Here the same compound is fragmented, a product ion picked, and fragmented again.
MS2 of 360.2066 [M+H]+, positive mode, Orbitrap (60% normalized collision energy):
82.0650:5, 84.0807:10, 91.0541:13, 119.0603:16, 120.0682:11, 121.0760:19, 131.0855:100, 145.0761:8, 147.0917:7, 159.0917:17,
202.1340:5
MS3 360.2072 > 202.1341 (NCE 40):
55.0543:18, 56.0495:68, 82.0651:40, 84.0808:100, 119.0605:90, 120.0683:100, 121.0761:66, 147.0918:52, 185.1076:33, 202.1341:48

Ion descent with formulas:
C23H26N3O+ -(C11H10O)-> C12H16N3+
- Neutral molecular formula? C23H25N3O
- Report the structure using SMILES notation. O=C(C1CCCc2ccccc21)N1CCC(c2c[nH]c3ncccc23)CC1
- Exam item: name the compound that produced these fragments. 4-{1H-pyrrolo[2,3-b]pyridin-3-yl}-1-(1,2,3,4-tetrahydronaphthalene-1-carbonyl)piperidine
